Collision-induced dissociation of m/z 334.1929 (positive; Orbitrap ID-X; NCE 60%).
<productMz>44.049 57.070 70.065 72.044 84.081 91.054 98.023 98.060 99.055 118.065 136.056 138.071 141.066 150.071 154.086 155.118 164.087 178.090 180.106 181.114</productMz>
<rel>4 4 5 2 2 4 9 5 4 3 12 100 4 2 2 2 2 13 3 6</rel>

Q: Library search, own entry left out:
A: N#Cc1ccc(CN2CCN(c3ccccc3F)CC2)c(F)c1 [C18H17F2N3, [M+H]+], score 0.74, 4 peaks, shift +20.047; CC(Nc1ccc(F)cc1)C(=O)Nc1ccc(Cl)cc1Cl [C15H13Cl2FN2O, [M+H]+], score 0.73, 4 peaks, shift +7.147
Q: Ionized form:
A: [M+H]+
Q: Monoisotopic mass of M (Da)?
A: 333.1853
Q: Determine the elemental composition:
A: C18H24FN3O2
Q: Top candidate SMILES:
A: CC(C)CN1C(=O)CC(N2CCN(c3ccc(F)cc3)CC2)C1=O
